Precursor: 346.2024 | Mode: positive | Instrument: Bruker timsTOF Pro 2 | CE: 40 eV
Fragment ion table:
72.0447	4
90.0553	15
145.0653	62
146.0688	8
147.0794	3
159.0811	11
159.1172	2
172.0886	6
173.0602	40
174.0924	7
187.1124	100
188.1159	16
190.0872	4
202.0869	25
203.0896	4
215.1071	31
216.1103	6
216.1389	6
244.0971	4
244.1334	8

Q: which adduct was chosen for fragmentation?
[M+H]+
Formula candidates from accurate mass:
C10H28FN7O3S (-2.1 ppm), C20H27NO4 (+3.2 ppm), C18H29F2NOS (+3.9 ppm), C10H25F2N7O4 (+4.4 ppm), C17H31NO4S (-6.5 ppm); 27 CHNOPSFCl formulas within 10 ppm
Formula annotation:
C20H27NO4
What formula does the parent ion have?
C20H28NO4+
Top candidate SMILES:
Cc1cc2occ(CC(=O)NCCC(=O)OC(C)C)c2cc1C(C)C
Give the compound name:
propan-2-yl 3-{2-[6-methyl-5-(propan-2-yl)-1-benzofuran-3-yl]acetamido}propanoate
